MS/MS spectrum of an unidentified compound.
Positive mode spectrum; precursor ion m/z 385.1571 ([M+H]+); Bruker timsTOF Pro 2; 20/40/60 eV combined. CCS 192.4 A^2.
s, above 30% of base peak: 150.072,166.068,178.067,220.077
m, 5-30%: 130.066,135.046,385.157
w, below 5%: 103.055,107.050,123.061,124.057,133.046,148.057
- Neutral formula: C21H21FN2O4
- Structure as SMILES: CN(Cc1ccc(C(=O)O)cc1)C(=O)CCN1C(=O)CCc2cc(F)ccc21
- What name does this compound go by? 4-{[3-(6-fluoro-2-oxo-1,2,3,4-tetrahydroquinolin-1-yl)-N-methylpropanamido]methyl}benzoic acid
